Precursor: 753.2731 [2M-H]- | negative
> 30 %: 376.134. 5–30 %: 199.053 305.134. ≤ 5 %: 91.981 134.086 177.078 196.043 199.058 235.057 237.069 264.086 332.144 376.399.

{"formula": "C18H23N3O4S", "fragments": "332.144 C17H22N3O2S-, 199.053 C8H11N2O2S-, 91.981 CH2NO2S-", "smiles": "C1CCCC1n1cc(S(=O)(=O)N(C)c2cccc(CCC(=O)O)c2)cn1", "instrument": "Bruker timsTOF Pro 2", "collision_energy": "60 eV", "ccs": "258.4"}
